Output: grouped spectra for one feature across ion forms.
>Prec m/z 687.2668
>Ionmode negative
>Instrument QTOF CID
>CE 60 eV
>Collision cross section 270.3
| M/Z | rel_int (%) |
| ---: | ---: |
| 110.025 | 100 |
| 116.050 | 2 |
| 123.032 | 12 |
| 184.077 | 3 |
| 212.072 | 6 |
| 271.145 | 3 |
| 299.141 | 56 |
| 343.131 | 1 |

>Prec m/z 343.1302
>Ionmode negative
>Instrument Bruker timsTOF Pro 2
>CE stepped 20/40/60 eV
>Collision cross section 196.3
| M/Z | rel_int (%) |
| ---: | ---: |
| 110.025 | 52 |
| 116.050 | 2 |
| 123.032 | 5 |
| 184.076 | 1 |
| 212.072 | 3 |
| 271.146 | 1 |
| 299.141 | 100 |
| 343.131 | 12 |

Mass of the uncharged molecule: 344.1370 from 687.2668 as [2M-H]-, 344.1375 from 343.1302 as [M-H]-.
Formula	C18H20N2O5
Fragments	from the [M-H]- precursor, 299.141 C17H19N2O3-; 212.072 C13H10NO2-; 110.025 C5H4NO2-
Smiles	O=C(O)c1coc(C(=O)NCC(c2ccccc2)N2CCOCC2)c1
